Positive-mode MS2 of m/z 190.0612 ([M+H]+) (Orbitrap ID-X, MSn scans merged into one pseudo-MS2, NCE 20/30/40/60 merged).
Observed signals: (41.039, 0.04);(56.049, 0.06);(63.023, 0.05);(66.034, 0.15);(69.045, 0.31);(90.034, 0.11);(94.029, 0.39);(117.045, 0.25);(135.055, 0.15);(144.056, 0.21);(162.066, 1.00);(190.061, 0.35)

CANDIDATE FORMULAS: C9H7N3O2 (+0.5 ppm), C6H11ClF3N (+3.8 ppm), C4H10F3N3S (-4.4 ppm)
FORMULA: C9H7N3O2
SMILES: O=C(O)c1cccc(-n2cccn2)n1
